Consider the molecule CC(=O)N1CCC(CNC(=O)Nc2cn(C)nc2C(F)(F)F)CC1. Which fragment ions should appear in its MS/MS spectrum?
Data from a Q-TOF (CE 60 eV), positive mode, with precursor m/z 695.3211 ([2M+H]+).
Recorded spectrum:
{"peakList": [[183.1132,100],[141.1025,45],[246.1348,28],[146.0526,16],[157.1336,4],[98.0970,4]]}
Ion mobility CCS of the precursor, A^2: 241.0
